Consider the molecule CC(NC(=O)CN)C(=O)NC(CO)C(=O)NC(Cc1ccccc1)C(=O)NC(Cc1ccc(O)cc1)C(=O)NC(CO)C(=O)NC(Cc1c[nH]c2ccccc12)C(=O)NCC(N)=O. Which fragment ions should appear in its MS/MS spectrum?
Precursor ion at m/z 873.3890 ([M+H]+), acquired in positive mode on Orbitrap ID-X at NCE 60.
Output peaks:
strong (>30%): 120.0804 136.0753
medium (5-30%): 60.0441 91.0539 101.0705 103.0539 129.0656 130.0649 132.0804 144.0804 159.0913 162.0908 170.0597 198.0868 207.1127 219.1131
